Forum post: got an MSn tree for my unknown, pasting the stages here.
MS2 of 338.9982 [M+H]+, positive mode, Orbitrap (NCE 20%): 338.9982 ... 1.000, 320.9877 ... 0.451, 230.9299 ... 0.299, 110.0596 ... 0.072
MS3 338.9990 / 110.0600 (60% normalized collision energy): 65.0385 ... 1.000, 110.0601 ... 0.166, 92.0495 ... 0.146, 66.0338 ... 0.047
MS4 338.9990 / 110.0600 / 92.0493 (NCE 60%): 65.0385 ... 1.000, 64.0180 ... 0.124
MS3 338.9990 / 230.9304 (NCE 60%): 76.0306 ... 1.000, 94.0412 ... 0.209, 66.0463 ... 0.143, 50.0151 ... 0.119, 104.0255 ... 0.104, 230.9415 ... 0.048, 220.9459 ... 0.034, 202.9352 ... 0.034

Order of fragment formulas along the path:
C13H12IN2O+, minus C6H8N2 gives C7H4IO+
Molecular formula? C13H11IN2O. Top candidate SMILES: c1(C(=O)Nc2ncccc2C)ccccc1I. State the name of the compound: 2-iodo-N-(3-methylpyridin-2-yl)benzamide.
